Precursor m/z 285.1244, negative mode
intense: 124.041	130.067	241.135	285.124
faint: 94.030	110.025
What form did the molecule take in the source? [M-H]-. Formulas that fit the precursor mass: C16H18N2O3 (-0.2 ppm), C7H20FN6O3P (-0.6 ppm), C9H23N2O6P (+8.0 ppm), C14H17F3N2O (+8.3 ppm), C8H19FN4O6 (+9.8 ppm); 31 CHNOPSFCl formulas within 10 ppm. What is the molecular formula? C16H18N2O3. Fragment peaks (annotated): 241.135 C15H17N2O-; 130.067 C9H8N-; 124.041 C6H6NO2-; 110.025 C5H4NO2-. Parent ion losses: CO2 (carbon dioxide) to 241.135. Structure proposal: Cn1c(C(=O)N2CCCC(C(=O)O)C2)cc2ccccc21. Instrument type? Bruker timsTOF Pro 2. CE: 20 eV. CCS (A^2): 169.8.
